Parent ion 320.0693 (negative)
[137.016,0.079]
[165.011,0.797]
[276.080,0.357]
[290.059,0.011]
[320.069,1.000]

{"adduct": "[M-H]-", "neutral_mass": "321.0768", "formula": "C16H16ClNO4", "precursor_ion": "C16H15ClNO4-", "neutral_losses": "CO2 (carbon dioxide) to 276.080", "smiles": "Cc1c(C(=O)N2CCC(C)(C(=O)O)C2)oc2c(Cl)cccc12", "instrument": "Bruker timsTOF Pro 2", "collision_energy": "20 eV", "ccs": "245.1"}
